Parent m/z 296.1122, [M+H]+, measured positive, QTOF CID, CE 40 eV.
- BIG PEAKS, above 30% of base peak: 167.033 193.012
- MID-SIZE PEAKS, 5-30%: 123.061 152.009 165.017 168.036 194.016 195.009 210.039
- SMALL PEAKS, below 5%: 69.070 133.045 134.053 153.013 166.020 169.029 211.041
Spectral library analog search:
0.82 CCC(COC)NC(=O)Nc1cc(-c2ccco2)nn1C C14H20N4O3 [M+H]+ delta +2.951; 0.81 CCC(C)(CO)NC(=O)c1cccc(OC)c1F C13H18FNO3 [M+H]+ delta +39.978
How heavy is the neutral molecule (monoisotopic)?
295.1042
Candidate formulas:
C15H18FNO2S (+2.4 ppm), C15H13N5O2 (-6.8 ppm), C9H18ClF4N3O (-8.6 ppm); 30 CHNOPSFCl formulas within 10 ppm
Elemental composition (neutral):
C15H18FNO2S
Main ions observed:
193.012 C10H6FOS+, 167.033 C9H8FS+, 165.017 C9H6FS+
SMILES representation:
Cc1c(C(=O)NC(C)(C)CCO)sc2cccc(F)c12
